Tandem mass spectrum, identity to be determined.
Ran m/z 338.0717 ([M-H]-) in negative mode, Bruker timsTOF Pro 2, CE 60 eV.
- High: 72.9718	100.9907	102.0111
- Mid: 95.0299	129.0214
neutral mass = 339.0786
precursor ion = C15H14ClFN3O3-
fragments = 129.0214 C5H6ClN2-; 100.9907 C3H2ClN2-; 95.0299 C6H4F-
formula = C15H15ClFN3O3
rdbe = 9
groups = carboxylic acid, amide, benzene ring, pyrazole, aryl fluoride, aryl chloride
smiles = CCn1ncc(Cl)c1C(=O)NC(CC(=O)O)c1ccc(F)cc1
